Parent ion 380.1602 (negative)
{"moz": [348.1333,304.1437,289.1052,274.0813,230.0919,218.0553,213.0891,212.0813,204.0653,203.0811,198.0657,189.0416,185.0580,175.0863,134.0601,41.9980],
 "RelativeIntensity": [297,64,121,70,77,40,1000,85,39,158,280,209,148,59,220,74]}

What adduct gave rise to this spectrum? [M-H]-
What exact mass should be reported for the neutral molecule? 381.1689
Formulas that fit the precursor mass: C13H27N5O6S (-1.9 ppm), C11H24ClF4N7O (+2.0 ppm), C21H23N3O4 (-3.6 ppm), C16H26ClF6N (+4.4 ppm); 41 CHNOPSFCl formulas within 5 ppm
What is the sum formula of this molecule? C21H23N3O4
Give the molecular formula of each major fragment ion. 348.1333 C20H18N3O3-; 289.1052 C14H15N3O4-; 230.0919 C12H12N3O2-; 212.0813 C12H10N3O-; 203.0811 C11H11N2O2-; 198.0657 C11H8N3O-; 189.0416 C10H7NO3-; 134.0601 C8H8NO-
Losses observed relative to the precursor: CH4O (methanol) to 348.1333
Identify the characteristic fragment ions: 41.9980 = cyanate
Detected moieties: ester; amide; methoxy; benzene ring; pyridine
Propose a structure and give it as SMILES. c1ccccc1CC(NC(=O)c1cc(C(C)C)nc2onc(C)c12)C(=O)OC
Identify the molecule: EiM08-20111
Instrument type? Orbitrap ID-X
Which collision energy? 30% (normalized)
